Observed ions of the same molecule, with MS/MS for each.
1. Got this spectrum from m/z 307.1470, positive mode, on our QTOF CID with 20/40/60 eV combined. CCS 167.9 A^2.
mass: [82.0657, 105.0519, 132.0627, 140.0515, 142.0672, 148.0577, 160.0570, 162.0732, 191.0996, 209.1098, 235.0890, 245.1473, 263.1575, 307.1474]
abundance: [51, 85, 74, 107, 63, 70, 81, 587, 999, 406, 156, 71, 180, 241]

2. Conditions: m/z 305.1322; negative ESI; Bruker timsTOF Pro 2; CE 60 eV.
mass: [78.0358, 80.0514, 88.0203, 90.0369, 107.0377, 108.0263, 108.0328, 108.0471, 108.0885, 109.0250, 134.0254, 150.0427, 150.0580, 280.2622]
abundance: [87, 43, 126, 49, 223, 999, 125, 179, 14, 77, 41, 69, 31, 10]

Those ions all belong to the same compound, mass 306.1397 from 307.1470 as [M+H]+, 306.1395 from 305.1322 as [M-H]-.
FORMULA: C13H20F2N2O4
FRAGMENTS: from the [M-H]- precursor, 108.0263 C3H4F2NO-; 107.0377 C6H5NO-; 90.0369 C3H5FNO-; 88.0203 C3H3FNO-
SMILES: CNC(=O)C(F)(F)C1(O)CCN(C(=O)OCC2CC2)CC1
